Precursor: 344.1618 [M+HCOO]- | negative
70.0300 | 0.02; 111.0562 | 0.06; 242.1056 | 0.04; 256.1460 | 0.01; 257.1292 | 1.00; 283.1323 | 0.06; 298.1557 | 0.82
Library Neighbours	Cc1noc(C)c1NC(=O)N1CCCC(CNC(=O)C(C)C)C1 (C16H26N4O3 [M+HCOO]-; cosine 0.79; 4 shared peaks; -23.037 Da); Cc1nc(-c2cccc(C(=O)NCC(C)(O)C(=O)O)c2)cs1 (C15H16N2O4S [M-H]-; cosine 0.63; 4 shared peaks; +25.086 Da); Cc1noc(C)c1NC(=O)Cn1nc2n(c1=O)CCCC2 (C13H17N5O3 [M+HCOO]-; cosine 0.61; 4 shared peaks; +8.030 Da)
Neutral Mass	299.1634
Formula	C17H21N3O2
Fragments	298.1557 C17H20N3O2-, 257.1292 C15H17N2O2-, 111.0562 C5H7N2O-
Neutral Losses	CH2O2 (formic acid from the adduct) to 298.1557
Groups	urea; benzene ring
Smiles	Cc1ccccc1C1(CNC(=O)Nc2c(C)noc2C)CC1
Name	1-(3,5-dimethyl-1,2-oxazol-4-yl)-3-{[1-(2-methylphenyl)cyclopropyl]methyl}urea
Instrument	Bruker timsTOF Pro 2
Collision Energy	20/40/60 eV combined
Ccs	185.1
